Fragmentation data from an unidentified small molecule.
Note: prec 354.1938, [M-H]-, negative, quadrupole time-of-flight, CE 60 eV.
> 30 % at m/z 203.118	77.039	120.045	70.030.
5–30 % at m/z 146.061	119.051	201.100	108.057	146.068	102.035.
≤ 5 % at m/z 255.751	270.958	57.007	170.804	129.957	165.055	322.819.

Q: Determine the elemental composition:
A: C19H25N5O2
Q: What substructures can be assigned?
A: amide; urea; benzene ring; piperidine; pyrazole
Q: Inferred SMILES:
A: CC(C)n1cc(NC(=O)N2CCC(NC(=O)c3ccccc3)CC2)cn1
